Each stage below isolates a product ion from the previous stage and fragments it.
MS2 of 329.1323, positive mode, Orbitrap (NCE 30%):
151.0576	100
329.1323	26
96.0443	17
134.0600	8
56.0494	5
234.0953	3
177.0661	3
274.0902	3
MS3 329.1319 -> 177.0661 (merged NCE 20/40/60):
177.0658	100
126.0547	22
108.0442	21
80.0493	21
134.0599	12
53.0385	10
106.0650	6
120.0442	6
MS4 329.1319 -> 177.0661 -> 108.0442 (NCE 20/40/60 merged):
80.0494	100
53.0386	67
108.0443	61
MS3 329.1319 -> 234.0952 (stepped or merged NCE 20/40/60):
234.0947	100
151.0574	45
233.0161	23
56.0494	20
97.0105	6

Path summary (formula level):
C18H21N2O2S+ -(C9H12S)-> C9H9N2O2+ -(C3H3NO)-> C6H6NO+
C18H21N2O2S+ -(C5H5NO)-> C13H16NOS+
Q: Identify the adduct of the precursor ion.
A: [M+H]+
Q: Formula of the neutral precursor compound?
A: C18H20N2O2S
Q: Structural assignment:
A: O=C(N1CC(Oc2cccnc2)C1)C1(c2cccs2)CCCC1
